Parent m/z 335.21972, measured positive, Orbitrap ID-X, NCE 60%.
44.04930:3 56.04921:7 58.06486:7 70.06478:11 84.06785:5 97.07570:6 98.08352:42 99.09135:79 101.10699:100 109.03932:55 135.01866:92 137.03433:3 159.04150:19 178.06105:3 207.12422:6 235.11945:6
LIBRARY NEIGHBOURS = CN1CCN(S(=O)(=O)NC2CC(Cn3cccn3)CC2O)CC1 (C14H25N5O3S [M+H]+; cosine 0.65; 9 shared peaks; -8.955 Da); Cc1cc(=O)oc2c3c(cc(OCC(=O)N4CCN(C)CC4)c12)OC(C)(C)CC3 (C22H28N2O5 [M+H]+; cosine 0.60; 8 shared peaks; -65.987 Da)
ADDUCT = [M+H]+
FORMULA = C16H26N6O2
FRAGMENTS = 135.01866 C6H3N2O2+, 109.03932 C5H5N2O+, 101.10699 C5H13N2+, 99.09135 C5H11N2+, 98.08352 C5H10N2+, 70.06478 C4H8N+, 58.06486 C3H8N+, 56.04921 C3H6N+
SMILES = CN1CCN(C(=O)Cc2[nH]ncc2C(=O)N2CCN(C)CC2)CC1
